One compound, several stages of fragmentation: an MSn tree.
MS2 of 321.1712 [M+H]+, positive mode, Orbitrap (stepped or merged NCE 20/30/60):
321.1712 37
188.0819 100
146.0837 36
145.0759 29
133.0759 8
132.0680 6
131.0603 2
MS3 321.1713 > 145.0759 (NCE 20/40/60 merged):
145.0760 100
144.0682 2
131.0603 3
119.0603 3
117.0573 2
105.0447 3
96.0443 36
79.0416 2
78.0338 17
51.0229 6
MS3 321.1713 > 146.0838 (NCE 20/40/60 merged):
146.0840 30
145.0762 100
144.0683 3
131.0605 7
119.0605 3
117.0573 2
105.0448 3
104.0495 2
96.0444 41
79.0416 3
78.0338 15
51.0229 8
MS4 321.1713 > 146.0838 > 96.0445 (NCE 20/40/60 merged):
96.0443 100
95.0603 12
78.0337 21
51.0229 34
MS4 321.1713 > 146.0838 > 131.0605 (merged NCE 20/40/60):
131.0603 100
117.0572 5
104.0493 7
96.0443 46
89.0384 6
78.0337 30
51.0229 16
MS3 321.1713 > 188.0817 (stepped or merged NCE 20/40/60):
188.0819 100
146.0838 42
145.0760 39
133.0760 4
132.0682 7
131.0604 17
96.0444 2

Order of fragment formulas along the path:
C19H21N4O+ -(C10H12N2O)-> C9H9N2+
C19H21N4O+ -(C10H11N2O)-> C9H10N2+ -(CH3)-> C8H7N2+
C19H21N4O+ -(C9H11N)-> C10H10N3O+
Formula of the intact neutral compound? C19H20N4O. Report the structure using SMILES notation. Cc1nc2ccccn2c1CNC(=O)NCC1Cc2ccccc21.
